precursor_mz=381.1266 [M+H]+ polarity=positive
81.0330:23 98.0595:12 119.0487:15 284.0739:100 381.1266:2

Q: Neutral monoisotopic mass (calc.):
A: 380.1195
Q: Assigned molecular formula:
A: C21H20N2O3S
Q: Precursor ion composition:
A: C21H21N2O3S+
Q: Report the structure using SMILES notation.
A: Cc1ccccc1C(=O)Nc1sc2c(c1C(=O)NCc1ccco1)CCC2
Q: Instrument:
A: Orbitrap ID-X
Q: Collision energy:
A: 15% (normalized)
